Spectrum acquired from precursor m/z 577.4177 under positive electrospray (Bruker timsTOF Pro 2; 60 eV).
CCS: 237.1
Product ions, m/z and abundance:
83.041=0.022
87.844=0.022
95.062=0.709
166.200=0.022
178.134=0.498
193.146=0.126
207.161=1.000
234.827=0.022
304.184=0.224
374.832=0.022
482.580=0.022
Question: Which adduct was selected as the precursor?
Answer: [2M+H]+
Question: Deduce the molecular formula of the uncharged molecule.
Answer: C15H24N6
Question: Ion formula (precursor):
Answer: C30H49N12+
Question: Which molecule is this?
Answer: 1-[(1-methyl-1H-imidazol-5-yl)methyl]-2-[5-(propan-2-yl)-1H-1,2,4-triazol-3-yl]piperidine
Question: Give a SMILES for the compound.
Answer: CC(C)c1nc(C2CCCCN2Cc2cncn2C)n[nH]1
